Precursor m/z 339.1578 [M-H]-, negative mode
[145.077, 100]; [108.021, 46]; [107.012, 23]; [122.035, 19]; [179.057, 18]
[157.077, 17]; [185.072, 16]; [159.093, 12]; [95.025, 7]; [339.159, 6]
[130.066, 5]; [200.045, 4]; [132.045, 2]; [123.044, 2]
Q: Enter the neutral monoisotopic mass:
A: 340.1648
Q: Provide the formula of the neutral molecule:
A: C17H20N6O2
Q: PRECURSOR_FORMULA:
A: C17H19N6O2-
Q: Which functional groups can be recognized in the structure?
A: amide, benzene ring, imidazole, pyrazole
Q: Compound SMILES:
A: c1nc2cc(C)c(C)cc2n1CC(=O)Nc1cnn(CC(=O)NC)c1
Q: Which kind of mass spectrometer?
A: Bruker timsTOF Pro 2
Q: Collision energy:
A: 40 eV
Q: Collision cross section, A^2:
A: 191.8
